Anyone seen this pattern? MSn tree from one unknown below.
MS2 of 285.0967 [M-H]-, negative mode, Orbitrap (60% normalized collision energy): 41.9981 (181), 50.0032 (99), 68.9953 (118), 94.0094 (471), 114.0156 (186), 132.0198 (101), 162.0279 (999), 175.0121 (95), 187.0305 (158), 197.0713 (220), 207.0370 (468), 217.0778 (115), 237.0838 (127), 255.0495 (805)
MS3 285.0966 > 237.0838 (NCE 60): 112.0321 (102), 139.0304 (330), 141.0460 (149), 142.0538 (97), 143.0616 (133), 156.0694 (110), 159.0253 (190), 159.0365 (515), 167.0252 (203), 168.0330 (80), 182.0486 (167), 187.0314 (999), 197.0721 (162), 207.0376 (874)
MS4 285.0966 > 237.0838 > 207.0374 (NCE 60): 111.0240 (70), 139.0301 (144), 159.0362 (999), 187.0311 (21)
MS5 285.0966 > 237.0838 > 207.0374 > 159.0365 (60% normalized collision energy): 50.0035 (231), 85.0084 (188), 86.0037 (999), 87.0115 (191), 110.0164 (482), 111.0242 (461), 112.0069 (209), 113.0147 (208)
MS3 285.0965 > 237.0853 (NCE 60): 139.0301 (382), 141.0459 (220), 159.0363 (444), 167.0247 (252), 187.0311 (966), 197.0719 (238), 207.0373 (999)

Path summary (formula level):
C12H12F3N4O- -(FHN2)-> C12H11F2N2O- -(C2H6)-> C10H5F2N2O-
1. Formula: C12H13F3N4O
2. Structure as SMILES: CCC(C)C1=NN(c2ccc(C(F)(F)F)nn2)C(=O)C1
